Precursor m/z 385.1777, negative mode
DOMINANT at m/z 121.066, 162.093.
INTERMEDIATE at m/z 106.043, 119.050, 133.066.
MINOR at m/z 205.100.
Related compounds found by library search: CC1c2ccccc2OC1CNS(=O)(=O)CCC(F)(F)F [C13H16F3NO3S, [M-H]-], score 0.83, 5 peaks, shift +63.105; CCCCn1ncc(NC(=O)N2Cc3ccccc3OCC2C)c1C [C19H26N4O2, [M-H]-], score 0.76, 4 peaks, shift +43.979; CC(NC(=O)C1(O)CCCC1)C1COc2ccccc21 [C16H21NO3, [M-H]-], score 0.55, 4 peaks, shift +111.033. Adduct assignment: [M+HCOO]-. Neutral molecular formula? C20H24N2O3. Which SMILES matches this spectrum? N(C(=O)NC(C)C1COc2ccccc21)C(CO)Cc1ccccc1. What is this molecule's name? 3-[1-(2,3-dihydro-1-benzofuran-3-yl)ethyl]-1-[(2S)-1-hydroxy-3-phenylpropan-2-yl]urea. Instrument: Bruker timsTOF Pro 2. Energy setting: 40 eV. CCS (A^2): 197.1.
